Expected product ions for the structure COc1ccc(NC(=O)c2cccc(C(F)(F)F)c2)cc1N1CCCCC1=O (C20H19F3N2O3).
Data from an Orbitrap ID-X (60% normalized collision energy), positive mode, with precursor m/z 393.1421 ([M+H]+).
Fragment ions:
160.075,100.0%;173.021,98.0%;145.052,48.2%;155.030,42.5%;307.069,26.6%;189.078,23.2%;274.068,20.3%;317.091,16.6%;160.063,14.0%;159.055,12.4%;175.086,11.5%;308.077,11.3%
